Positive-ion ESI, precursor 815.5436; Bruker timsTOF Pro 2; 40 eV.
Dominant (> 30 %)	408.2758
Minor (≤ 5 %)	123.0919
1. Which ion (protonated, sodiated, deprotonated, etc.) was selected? [2M+H]+
2. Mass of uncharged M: 407.2685
3. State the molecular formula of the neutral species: C24H33N5O
4. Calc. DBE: 11
5. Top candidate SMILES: O=C(NCc1cnc2n1CCCC2)N1CCC2(CCN(Cc3ccccc3)CC2)C1
6. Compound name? 8-benzyl-N-({5H,6H,7H,8H-imidazo[1,2-a]pyridin-3-yl}methyl)-2,8-diazaspiro[4.5]decane-2-carboxamide
